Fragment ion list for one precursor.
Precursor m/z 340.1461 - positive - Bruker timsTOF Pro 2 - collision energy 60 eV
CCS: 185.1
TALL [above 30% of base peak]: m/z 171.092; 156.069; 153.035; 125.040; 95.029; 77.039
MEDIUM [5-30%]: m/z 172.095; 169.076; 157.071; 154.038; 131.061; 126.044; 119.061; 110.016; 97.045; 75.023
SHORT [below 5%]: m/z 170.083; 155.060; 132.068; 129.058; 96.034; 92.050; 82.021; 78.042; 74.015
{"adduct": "[M+H]+", "formula": "C19H18FN3O2", "smiles": "COc1ccc(C(=O)N2CCCC2c2nc3ccccc3[nH]2)cc1F"}
